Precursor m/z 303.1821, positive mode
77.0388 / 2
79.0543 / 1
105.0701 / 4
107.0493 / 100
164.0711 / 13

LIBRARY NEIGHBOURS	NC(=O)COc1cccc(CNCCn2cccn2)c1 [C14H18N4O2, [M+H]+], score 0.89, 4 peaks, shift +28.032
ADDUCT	[M+H]+
CANDIDATE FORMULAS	C16H22N4O2 (+1.8 ppm), C15H27ClN2O2 (-4.2 ppm), C15H26O6 (+6.2 ppm); 16 CHNOPSFCl formulas within 10 ppm
FORMULA	C16H22N4O2
DIAGNOSTIC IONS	107.0493 = hydroxybenzyl; 77.0388 = phenyl
SMILES	Cc1cnn(CC(C)NCc2ccc(OCC(N)=O)cc2)c1
NAME	2-[4-({[1-(4-methyl-1H-pyrazol-1-yl)propan-2-yl]amino}methyl)phenoxy]acetamide
INSTRUMENT	Bruker timsTOF Pro 2
COLLISION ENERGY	40 eV
CCS	176.6
